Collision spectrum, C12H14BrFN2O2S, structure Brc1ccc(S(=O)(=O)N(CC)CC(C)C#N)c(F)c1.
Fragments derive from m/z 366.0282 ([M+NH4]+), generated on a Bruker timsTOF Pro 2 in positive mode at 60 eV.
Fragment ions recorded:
238.9042;4,238.8983;12,202.9335;4,200.9523;3,200.9485;8,200.9439;4,188.9348;75,172.9401;100 "C6H3BrF+",160.9404;44,94.0218;50 "C6H3F+",74.0158;3
CCS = 173.1
